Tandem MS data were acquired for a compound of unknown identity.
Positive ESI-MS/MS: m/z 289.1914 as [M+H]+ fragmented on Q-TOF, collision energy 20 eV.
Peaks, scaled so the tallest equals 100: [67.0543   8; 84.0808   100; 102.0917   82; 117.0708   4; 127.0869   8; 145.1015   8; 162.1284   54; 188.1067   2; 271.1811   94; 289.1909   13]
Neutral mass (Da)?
288.1838
Precursor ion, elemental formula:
C17H25N2O2+
The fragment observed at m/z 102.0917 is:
C5H12NO+
Q: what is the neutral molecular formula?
C17H24N2O2
Substructure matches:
alcohol, urea, benzene ring
What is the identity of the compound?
1-[(1-hydroxycyclobutyl)methyl]-3-{[1-(2-methylphenyl)cyclopropyl]methyl}urea
Best-matching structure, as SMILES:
Cc1ccccc1C1(CNC(=O)NCC2(O)CCC2)CC1
